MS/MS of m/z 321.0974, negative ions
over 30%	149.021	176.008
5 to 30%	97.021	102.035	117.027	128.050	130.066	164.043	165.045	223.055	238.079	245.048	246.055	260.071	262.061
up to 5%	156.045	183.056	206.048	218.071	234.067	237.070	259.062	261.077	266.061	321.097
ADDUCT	[M-H]-
NEUTRAL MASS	322.1041
FORMULA	C15H13F3N4O
FRAGMENTS	262.061 C13H7F3N3-, 176.008 C5HF3N3O-, 164.043 C5H5F3N3-, 128.050 C9H6N-, 102.035 C7H4N-
SMILES	Cn1ncc(NC(=O)CCc2ccc(C#N)cc2)c1C(F)(F)F
NAME	3-(4-cyanophenyl)-N-[1-methyl-5-(trifluoromethyl)-1H-pyrazol-4-yl]propanamide
INSTRUMENT	Bruker timsTOF Pro 2
COLLISION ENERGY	40 eV
CCS	172.2
